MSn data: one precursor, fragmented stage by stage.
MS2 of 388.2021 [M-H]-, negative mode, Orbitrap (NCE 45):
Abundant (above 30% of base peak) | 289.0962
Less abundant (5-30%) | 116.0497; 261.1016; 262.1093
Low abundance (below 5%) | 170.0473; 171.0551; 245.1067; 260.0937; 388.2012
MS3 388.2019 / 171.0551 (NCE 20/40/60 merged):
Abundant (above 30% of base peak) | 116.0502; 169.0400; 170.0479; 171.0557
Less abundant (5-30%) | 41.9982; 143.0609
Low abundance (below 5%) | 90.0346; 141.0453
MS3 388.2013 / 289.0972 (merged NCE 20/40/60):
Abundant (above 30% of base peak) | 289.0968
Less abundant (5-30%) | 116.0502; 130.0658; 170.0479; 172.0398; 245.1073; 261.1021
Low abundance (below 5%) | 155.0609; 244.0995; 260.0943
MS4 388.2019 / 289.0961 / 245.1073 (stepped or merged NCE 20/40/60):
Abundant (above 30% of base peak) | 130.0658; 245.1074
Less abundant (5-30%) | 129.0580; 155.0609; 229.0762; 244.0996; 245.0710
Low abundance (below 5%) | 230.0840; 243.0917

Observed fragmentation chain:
C24H26N3O2-, minus C14H19NO gives C10H7N2O-
C24H26N3O2-, minus C6H13N gives C18H13N2O2-, minus CO2 gives C17H13N2-
Question: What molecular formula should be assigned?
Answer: C24H27N3O2
Question: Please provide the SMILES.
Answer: Cc1cccc(C(=O)Nc2c(C(=O)N3CCC(C)CC3)[nH]c3ccc(C)cc23)c1
